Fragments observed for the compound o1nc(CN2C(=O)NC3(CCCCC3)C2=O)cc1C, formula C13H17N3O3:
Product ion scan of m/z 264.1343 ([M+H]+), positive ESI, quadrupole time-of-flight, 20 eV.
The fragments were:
98.097 4
110.097 6
113.072 2
124.076 4
153.103 76
181.098 9
246.124 3
264.135 100
